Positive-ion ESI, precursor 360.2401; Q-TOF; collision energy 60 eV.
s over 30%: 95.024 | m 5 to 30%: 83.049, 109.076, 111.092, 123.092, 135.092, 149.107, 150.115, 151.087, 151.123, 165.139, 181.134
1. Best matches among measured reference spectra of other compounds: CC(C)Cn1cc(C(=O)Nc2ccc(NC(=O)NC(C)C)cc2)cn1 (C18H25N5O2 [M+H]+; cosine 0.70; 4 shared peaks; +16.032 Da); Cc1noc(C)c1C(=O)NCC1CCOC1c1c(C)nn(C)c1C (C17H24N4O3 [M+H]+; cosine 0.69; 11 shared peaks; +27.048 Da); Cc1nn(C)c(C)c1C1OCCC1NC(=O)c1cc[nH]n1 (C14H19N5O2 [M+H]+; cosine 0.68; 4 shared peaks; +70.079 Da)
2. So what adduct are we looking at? [M+H]+
3. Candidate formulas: C11H31ClFN9O (+1.1 ppm), C19H29N5O2 (+1.9 ppm), C18H34ClN3O2 (-3.1 ppm); 20 CHNOPSFCl formulas within 10 ppm
4. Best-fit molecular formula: C19H29N5O2
5. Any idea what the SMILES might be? Cc1nn(C)c(C)c1C1OCCC1CNC(=O)c1cnn(CC(C)C)c1
